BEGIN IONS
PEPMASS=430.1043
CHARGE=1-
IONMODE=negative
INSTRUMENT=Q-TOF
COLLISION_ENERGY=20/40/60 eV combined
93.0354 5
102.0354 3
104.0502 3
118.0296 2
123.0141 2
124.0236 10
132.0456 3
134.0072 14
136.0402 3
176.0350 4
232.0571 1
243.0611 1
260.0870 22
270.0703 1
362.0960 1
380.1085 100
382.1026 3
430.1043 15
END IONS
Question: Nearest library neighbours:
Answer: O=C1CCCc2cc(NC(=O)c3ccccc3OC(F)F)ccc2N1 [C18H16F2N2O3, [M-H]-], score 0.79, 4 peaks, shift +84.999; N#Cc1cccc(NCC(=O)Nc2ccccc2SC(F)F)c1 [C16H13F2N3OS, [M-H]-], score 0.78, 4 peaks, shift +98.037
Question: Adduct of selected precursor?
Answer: [M-H]-
Question: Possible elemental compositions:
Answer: C21H19F2N3O3S (+0.1 ppm), C14H25ClF2N5O2PS (-1.7 ppm), C21H19ClF5NO (+9.4 ppm); 243 CHNOPSFCl formulas within 10 ppm
Question: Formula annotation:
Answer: C21H19F2N3O3S
Question: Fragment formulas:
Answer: 380.1085 C20H18N3O3S-, 134.0072 C7H4NS-, 132.0456 C8H6NO-, 104.0502 C7H6N-, 102.0354 C7H4N-
Question: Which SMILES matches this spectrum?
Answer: O=C(NCC(=O)N1CCCC1c1nc2ccccc2s1)c1ccccc1OC(F)F
